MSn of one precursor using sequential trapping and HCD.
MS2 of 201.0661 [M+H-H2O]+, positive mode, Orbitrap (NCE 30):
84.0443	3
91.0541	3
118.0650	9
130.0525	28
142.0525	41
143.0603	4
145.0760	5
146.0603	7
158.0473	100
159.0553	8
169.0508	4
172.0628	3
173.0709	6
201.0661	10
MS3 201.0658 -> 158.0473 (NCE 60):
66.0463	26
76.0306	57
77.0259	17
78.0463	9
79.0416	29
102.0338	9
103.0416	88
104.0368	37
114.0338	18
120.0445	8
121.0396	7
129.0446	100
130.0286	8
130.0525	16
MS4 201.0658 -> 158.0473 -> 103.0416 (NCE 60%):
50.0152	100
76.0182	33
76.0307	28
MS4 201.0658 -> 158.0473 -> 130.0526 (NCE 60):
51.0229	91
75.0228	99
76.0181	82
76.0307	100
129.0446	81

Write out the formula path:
C11H9N2O2+ -(C2H3O)-> C9H6N2O+ -(C2HNO)-> C7H5N+
C11H9N2O2+ -(C2H3O)-> C9H6N2O+ -(CO)-> C8H6N2+
Formula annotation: C11H10N2O3
What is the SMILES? COc1ccc(-n2ccc(C(=O)O)n2)cc1
